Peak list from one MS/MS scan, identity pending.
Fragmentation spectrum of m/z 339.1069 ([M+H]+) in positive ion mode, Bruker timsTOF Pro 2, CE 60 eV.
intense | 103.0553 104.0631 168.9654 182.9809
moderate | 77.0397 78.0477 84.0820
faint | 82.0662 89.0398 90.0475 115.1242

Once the [M+H]+ adduct is accounted for, M = 339.1069 - 1.0073 = 338.0996 Da.
The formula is C16H23BrN2O (+0.7 ppm, RDBE 6).
Subformula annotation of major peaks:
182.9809 C8H8Br+, loss of C8H16N2O
168.9654 C7H6Br+, loss of C9H18N2O
104.0631 C8H8+, loss of C8H16BrN2O
103.0553 C8H7+, loss of C8H17BrN2O
84.0820 C5H10N+, loss of C11H14BrNO
78.0477 C6H6+, loss of C10H18BrN2O
77.0397 C6H5+, loss of C10H19BrN2O; phenyl
Which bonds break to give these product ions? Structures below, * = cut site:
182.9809 *C(C)c1ccccc1Br
168.9654 *C(*)c1ccccc1Br
104.0631 *c1ccccc1C(*)C
103.0553 *c1ccccc1C(*)C
Taken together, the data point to CNCC1CCN(C(=O)CC(C)c2ccccc2Br)C1 (C16H23BrN2O).
